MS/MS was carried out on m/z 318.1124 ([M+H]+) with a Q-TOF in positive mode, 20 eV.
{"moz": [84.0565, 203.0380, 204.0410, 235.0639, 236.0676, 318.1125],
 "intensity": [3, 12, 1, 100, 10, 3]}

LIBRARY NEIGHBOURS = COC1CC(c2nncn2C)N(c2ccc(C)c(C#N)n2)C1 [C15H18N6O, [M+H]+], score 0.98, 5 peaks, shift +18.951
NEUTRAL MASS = 317.1043
CANDIDATE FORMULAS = C12H25ClFNOS2 (+0.4 ppm), C15H16ClN5O (+2.5 ppm), C11H21ClFNO6 (+3.1 ppm); 55 CHNOPSFCl formulas within 10 ppm
FORMULA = C15H16ClN5O
PRECURSOR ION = C15H17ClN5O+
NAME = 2-chloro-4-[(2S,4R)-4-methoxy-2-(4-methyl-4H-1,2,4-triazol-3-yl)pyrrolidin-1-yl]benzonitrile
SMILES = COC1CC(c2nncn2C)N(c2ccc(C#N)c(Cl)c2)C1
